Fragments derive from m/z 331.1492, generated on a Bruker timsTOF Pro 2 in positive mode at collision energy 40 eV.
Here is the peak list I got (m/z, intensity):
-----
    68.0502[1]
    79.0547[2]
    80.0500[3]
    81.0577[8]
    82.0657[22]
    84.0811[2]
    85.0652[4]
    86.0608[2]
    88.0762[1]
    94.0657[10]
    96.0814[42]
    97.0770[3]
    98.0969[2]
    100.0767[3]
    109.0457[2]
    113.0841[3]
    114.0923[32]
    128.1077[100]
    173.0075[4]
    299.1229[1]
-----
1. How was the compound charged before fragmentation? [M+H]+
2. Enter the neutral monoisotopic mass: 330.1413
3. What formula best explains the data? C15H23FN2O3S
4. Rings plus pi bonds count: 5
5. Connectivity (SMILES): COC1CC(CN(C)S(=O)(=O)c2cccc(C)c2F)N(C)C1
